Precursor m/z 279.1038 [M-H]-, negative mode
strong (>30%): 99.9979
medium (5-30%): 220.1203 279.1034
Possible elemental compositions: C11H16N6OS (+1.6 ppm), C9H18FN4O3P (+3.6 ppm), C10H21ClN4OS (-4.9 ppm); 27 CHNOPSFCl formulas within 10 ppm
Give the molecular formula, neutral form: C11H16N6OS
Precursor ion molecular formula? C11H15N6OS-
Identify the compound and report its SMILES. Cc1nn(C(C)C)c(C)c1NC(=O)Nc1nncs1
Instrument: Bruker timsTOF Pro 2
Which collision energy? 20 eV
CCS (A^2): 172.4
